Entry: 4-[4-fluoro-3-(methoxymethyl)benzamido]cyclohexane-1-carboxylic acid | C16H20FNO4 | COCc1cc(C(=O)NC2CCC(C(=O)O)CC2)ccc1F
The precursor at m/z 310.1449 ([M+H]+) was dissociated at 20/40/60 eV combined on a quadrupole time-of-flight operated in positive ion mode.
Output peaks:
strong (>30%): 107.030 167.051
medium (5-30%): 81.071 109.045 137.040 152.051 184.077 310.145
weak (<5%): 79.055 81.014 104.050 126.092 132.045 139.056 264.141 278.119
CCS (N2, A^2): 177.3
